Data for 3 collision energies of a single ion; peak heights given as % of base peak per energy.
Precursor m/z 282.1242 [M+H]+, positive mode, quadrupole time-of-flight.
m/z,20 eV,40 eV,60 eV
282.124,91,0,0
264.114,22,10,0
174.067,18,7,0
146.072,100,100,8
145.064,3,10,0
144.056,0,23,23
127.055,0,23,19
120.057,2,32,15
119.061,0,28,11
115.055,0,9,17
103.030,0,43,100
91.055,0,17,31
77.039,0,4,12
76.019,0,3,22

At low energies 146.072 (C8H8N3+) dominates the spectrum; 103.030 (C6H3N2+) does so at high energies.
Formula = C16H15N3O2
Smiles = O1CCN(c2cccc(C#N)n2)CC1c1cccc(O)c1
Name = 6-[2-(3-hydroxyphenyl)morpholin-4-yl]pyridine-2-carbonitrile
